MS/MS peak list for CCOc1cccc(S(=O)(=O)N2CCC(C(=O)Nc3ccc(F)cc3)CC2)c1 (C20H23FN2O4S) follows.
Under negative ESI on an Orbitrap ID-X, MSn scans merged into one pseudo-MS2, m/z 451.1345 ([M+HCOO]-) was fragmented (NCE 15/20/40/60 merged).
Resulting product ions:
**INTENSE (over 30%)** 405.1288 / 200.0382 / 170.9990
**MODERATE (5 to 30%)** 185.0274 / 136.0762 / 110.0408 / 107.0374 / 93.0342
